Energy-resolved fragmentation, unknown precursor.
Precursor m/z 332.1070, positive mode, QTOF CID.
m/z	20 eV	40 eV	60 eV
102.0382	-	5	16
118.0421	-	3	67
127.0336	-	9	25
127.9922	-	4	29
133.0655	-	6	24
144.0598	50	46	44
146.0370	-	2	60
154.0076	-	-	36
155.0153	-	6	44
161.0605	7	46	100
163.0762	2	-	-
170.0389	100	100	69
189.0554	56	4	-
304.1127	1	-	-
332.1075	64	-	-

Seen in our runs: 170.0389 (C6H8N3OS+) tops the low-energy scan, 161.0605 (C10H9O2+) tops the high-energy scan.
{"adduct": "[M+H]+", "fragments": "189.0554 C11H9O3+, 170.0389 C6H8N3OS+, 161.0605 C10H9O2+, 154.0076 C5H4N3OS+, 144.0598 C5H10N3S+, 133.0655 C9H9O+, 127.9922 C3H2N3OS+, 127.0336 C5H7N2S+", "formula": "C16H17N3O3S", "smiles": "COc1ccc2occ(CC(=O)Nc3nnc(C(C)C)s3)c2c1", "name": "2-(5-methoxy-1-benzofuran-3-yl)-N-[5-(propan-2-yl)-1,3,4-thiadiazol-2-yl]acetamide"}
